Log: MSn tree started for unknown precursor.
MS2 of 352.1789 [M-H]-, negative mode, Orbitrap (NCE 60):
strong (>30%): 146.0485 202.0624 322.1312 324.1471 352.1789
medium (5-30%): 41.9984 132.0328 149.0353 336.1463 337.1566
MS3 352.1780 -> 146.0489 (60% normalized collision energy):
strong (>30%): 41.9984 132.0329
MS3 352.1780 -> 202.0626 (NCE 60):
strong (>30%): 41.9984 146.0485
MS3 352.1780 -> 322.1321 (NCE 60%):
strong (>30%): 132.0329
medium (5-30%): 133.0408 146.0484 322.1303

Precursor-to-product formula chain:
C19H22N5O2- -(C11H16N3O)-> C8H6N2O-
C19H22N5O2- -(C9H14N2)-> C10H8N3O2-
C19H22N5O2- -(C2H6)-> C17H16N5O2-
Best-fit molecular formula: C19H23N5O2. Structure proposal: CCn1cc(C2CCN(C(=O)c3ccc4[nH]c(=O)n(C)c4c3)CC2)cn1.
